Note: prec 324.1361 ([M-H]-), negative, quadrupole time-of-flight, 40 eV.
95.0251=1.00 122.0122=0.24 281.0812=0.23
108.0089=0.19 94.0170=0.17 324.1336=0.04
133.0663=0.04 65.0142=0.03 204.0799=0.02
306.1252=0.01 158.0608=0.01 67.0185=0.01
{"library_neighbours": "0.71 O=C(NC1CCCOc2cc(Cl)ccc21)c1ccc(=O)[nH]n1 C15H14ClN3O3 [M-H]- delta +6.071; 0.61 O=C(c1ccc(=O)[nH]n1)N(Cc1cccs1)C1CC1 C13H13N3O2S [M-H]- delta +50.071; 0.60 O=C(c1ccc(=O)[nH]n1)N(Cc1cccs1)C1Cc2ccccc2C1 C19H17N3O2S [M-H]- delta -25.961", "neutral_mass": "325.1426", "formula": "C18H19N3O3", "smiles": "C(=O)(NC(c1oc2ccccc2c1C)C(C)C)c1ccc(=O)[nH]n1", "name": "N-[2-methyl-1-(3-methyl-1-benzofuran-2-yl)propyl]-6-oxo-1,6-dihydropyridazine-3-carboxamide"}
